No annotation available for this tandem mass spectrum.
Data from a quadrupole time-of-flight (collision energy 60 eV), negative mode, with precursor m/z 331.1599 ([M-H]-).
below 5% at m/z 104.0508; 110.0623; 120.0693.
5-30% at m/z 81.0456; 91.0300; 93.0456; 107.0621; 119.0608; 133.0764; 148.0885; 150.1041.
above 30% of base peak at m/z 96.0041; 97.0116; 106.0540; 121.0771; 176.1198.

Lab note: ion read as [M-H]-, so M = 331.1599 + 1.0073 = 332.1672 Da.
Tolerance 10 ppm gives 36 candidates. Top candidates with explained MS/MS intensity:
C17H24N4OS +0.3 ppm, 100%
C14H22F2N4O3 +3.6 ppm, 100%
C10H21FN10S +4.9 ppm, 100%
C14H28N4OS2 -9.9 ppm, 100%
Same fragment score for C17H24N4OS and C14H22F2N4O3; reported formula C17H24N4OS (error +0.3 ppm, RDBE 8).
Fragment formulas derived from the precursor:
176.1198 C10H14N3-, loss of C7H9NOS
150.1041 C8H12N3-, loss of C9H11NOS
133.0764 C8H9N2-, loss of C9H14N2OS
121.0771 C7H9N2-, loss of C10H14N2OS
119.0608 C7H7N2-, loss of C10H16N2OS
106.0540 C6H6N2-, loss of C11H17N2OS
97.0116 C5H5S-, loss of C12H18N4O
96.0041 C5H4S-, loss of C12H19N4O
93.0456 C5H5N2-, loss of C12H18N2OS
Confirmed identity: 2-[3-(1H-pyrazol-5-yl)piperidin-1-yl]-N-[2-(thiophen-2-yl)ethyl]propanamide, C17H24N4OS, CC(C(=O)NCCc1cccs1)N1CCCC(c2ccn[nH]2)C1
